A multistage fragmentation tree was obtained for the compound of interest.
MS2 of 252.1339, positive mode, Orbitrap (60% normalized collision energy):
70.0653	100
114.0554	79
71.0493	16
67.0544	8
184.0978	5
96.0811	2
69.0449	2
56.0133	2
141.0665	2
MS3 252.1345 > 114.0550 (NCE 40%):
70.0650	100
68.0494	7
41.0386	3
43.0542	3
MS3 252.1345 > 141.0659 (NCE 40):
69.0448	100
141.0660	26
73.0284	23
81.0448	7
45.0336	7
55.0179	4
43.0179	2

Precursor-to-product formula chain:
C12H18N3O3+ -(C7H10N2O)-> C5H8NO2+
- What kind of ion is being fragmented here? [M+H]+
- Which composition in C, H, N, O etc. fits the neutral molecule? C12H17N3O3
- Structural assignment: O=C(O)CC1CCCN1C(=O)CCn1ccnc1
